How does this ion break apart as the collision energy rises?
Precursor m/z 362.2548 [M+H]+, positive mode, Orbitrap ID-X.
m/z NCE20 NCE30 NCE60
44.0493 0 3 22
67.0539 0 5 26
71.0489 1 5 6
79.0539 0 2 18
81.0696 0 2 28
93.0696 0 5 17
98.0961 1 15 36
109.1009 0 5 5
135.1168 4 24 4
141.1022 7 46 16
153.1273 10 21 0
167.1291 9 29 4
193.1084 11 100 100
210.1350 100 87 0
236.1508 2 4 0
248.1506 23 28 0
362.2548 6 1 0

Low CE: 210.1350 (C9H16N5O+) most intense. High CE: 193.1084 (C9H13N4O+) most intense.
Q: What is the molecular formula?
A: C19H31N5O2
Q: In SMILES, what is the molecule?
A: O=C(NC1CCOC2(CCCCC2)C1)N1CCCC(Cn2ccnn2)C1
